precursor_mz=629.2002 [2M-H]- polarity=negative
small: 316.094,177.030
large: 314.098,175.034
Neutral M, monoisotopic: 315.1041
Molecular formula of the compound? C16H17N3O2S
Assign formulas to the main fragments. 175.034 C9H7N2S-
Annotated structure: O=C(Nc1cc(-c2ccccc2)ns1)NC1C=CC(CO)C1
Instrument: Bruker timsTOF Pro 2
Collision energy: stepped 20/40/60 eV
Collision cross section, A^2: 250.9
